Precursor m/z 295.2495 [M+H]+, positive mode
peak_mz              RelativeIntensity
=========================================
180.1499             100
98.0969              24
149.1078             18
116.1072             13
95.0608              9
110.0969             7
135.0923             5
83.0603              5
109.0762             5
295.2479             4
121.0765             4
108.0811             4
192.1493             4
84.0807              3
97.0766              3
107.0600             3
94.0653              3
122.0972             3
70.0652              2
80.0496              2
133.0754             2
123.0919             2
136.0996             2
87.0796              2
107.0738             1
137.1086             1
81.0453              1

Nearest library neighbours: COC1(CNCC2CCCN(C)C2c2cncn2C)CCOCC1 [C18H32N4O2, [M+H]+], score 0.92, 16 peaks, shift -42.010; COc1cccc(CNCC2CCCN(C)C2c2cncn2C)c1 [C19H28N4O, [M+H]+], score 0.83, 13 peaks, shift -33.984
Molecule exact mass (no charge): 294.2420
Top-ranked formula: C16H30N4O
Structural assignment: CCC(COC)NCC1CCCN(C)C1c1cncn1C
Instrument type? Bruker timsTOF Pro 2
Energy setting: 20/40/60 eV combined
CCS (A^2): 169.6
